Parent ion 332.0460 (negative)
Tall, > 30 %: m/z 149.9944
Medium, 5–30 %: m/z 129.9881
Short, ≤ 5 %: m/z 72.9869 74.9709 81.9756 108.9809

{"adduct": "[M-H]-", "formula": "C11H13F2N5OS2", "fragments": "149.9944 C3H2F2N3S-; 129.9881 C3HFN3S-; 81.9756 C3NS-", "smiles": "Cc1cnc(C(C)CNC(=O)Nc2nnc(C(F)F)s2)s1", "instrument": "Bruker timsTOF Pro 2", "collision_energy": "40 eV", "ccs": "177.3"}
